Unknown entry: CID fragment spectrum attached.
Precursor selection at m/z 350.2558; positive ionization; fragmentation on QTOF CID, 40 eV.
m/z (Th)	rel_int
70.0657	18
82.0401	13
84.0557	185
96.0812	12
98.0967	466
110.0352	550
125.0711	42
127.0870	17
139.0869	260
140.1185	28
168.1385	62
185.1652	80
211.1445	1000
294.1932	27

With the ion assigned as [M+H]+, the free molecule has mass 350.2558 - 1.0073 = 349.2485.
Entry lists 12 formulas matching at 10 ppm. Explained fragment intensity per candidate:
C18H31N5O2 +2.1 ppm, 100%
C13H32ClN9 +4.6 ppm, 89%
C13H29F2N9 -8.2 ppm, 44%
C16H30F3N5 +9.1 ppm, 64%
Formula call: C18H31N5O2 | +2.1 ppm | RDBE 6
Identify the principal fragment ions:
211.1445 C11H19N2O2+, loss of C7H13N3
139.0869 C7H11N2O+, loss of C11H21N3O
110.0352 C4H4N3O+, loss of C14H28N2O
98.0967 C6H12N+, loss of C12H20N4O2
84.0557 C3H6N3+, loss of C15H26N2O2
Cleavage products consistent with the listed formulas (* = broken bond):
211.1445 *C(=O)NC1CCN(CC2CCOC2)CC1
139.0869 *CN1CCC(NC(*)=O)CC1
110.0352 *C(=O)Nc1ccnn1*
98.0967 *CN1CCC(*)CC1
Candidate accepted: CC(C)(C)n1nccc1NC(=O)NC1CCN(CC2CCOC2)CC1, C18H31N5O2.
Stereoisomers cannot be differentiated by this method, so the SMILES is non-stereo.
